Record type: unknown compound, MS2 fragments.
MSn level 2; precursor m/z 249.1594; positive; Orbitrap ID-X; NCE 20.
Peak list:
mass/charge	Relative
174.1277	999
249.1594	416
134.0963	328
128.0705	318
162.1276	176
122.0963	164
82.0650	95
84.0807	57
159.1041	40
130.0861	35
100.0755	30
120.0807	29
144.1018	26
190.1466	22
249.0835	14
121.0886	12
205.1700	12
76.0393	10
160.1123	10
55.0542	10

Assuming [M+H]+, subtracting the adduct gives 249.1594 - 1.0073 = 248.1521 Da for the neutral.
Mass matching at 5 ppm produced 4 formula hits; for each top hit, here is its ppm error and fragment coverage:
C14H20N2O2 -1.4 ppm, 100%
C9H21ClN6 +2.0 ppm, 7%
C7H17FN8O +4.8 ppm, 83%
Alternative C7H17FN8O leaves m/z 128.0705 unexplained; C14H20N2O2 annotates it as C6H10NO2+.
In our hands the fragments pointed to C14H20N2O2: -1.4 ppm, RDBE 6.
Annotated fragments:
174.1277 C12H16N+, loss of glycine (C2H5NO2)
162.1276 C11H16N+, loss of C3H5NO2
159.1041 C11H13N+, loss of C3H8NO2
134.0963 C9H12N+, loss of C5H9NO2
130.0861 C6H12NO2+, loss of C8H9N
128.0705 C6H10NO2+, loss of C8H11N
122.0963 C8H12N+, loss of C6H9NO2
84.0807 C5H10N+, loss of C9H11NO2
82.0650 C5H8N+, loss of C9H13NO2
Interpreted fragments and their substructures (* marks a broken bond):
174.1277 *Cc1ccccc1N(C)CC(*)CC
162.1276 *c1ccccc1N(C)CC(*)CC
159.1041 *c1ccccc1N(C)CC(*)CC
134.0963 *Cc1ccccc1N(C)C*
Result: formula C14H20N2O2, SMILES CCC1CN(C)c2ccccc2CN1CC(=O)O
